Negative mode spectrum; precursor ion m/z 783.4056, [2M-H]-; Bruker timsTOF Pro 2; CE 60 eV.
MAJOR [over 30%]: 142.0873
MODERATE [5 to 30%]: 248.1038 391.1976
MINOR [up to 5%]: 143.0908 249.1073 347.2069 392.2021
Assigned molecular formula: C19H28N4O5. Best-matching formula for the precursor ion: C38H55N8O10-. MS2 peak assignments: 248.1038 C12H14N3O3-, 142.0873 C7H12NO2-. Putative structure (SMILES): Cc1nc(N2CCOCC2)[nH]c(=O)c1CCC(=O)NC1(C(=O)O)CCCCC1.
